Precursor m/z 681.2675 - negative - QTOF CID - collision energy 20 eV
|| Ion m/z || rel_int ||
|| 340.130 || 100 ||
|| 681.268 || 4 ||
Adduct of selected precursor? [2M-H]-. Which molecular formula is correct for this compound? C18H19N3O4. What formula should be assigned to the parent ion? C36H37N6O8-.
